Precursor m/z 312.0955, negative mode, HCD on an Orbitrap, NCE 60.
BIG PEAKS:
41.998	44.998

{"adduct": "[M+HCOO]-", "formula": "C10H13N5O4", "precursor_ion": "C11H14N5O6-", "class": "Pyrimidine 2,3-dideoxyribonucleosides", "name": "zidovudine [azt]", "smiles": "Cc1cn(C2CC(N=[N+]=[N-])C(CO)O2)c(=O)[nH]c1=O"}
